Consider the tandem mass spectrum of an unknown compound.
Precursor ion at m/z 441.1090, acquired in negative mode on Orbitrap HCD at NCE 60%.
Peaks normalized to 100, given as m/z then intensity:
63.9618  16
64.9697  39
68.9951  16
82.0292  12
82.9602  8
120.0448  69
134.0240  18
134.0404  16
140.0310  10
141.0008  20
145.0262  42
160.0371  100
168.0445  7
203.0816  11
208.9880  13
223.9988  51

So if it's [M-H]-, the molecule itself is 441.1090 + 1.0073 = 442.1163 Da.
Of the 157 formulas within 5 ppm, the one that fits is C20H21F3N2O4S (-2.6 ppm, RDBE 10).
With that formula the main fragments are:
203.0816 C11H11N2O2-, loss of C9H9F3O2S
168.0445 C11H6NO-, loss of C9H14F3NO3S
134.0240 C7H4NO2-, loss of C13H16F3NO2S
120.0448 C7H6NO-, loss of C13H14F3NO3S
82.0292 C4H4NO-, loss of C16H16F3NO3S
68.9951 CF3-, loss of C19H20N2O4S
64.9697 HO2S-, loss of C20H19F3N2O2
63.9618 O2S-, loss of C20H20F3N2O2
Here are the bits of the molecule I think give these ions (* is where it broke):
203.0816 *NCC1CC(=O)N(c2ccc(O*)cc2)C1
82.0292 *C1CC(=O)N(*)C1
68.9951 *C(F)(F)F
The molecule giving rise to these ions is CCOc1ccc(N2CC(CNS(=O)(=O)c3ccccc3C(F)(F)F)CC2=O)cc1 (C20H21F3N2O4S).
Stereo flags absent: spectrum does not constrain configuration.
